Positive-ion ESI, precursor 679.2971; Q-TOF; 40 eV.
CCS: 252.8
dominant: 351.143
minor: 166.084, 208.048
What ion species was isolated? [2M+Na]+. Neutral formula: C17H20N4O3. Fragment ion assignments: 351.143 C17H20N4NaO3+; 166.084 C7H13NNaO2+. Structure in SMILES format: COC(=O)C1CCCN(C(=O)Nc2ccn(-c3ccccc3)n2)C1.
